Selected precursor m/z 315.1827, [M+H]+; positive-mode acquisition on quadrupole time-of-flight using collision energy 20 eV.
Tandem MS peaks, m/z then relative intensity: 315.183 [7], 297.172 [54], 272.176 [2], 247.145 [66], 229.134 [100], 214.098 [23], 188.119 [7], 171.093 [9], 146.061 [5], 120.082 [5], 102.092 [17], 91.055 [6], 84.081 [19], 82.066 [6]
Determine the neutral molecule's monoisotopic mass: 314.1743. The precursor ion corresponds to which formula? C17H23N4O2+. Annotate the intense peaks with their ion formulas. 297.172 C17H21N4O+, 247.145 C14H19N2O2+, 229.134 C14H17N2O+. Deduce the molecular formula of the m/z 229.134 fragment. C14H17N2O+. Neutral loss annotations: H2O (water) to 297.172. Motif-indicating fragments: 91.055 = benzyl/tropylium. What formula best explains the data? C17H22N4O2. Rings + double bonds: 9. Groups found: alcohol; urea; benzene ring; pyrazole. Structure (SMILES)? O=C(NCc1ccc(Cn2cccn2)cc1)NCC1(O)CCC1.
